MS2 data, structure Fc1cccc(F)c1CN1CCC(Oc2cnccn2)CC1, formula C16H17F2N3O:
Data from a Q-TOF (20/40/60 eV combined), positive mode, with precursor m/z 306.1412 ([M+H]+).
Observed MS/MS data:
HIGH (>30%)	127.0363 [C7H5F2+]	306.1417 [C16H18F2N3O+]
MID (5-30%)	156.0626 [C8H8F2N+]	210.1094 [C12H14F2N+]
LOW (<5%)	101.0209	107.0299
